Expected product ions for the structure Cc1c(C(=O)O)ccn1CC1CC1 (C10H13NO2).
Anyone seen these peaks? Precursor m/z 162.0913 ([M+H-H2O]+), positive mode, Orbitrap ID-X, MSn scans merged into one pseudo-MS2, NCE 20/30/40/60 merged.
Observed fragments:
45.0336 ... 5;
53.0386 ... 26 = C4H5+;
55.0541 ... 52 = C4H7+;
67.0178 ... 12;
70.0648 ... 3;
80.0494 ... 11 = C5H6N+;
108.0442 ... 100 = C6H6NO+;
162.0913 ... 58 = C10H12NO+
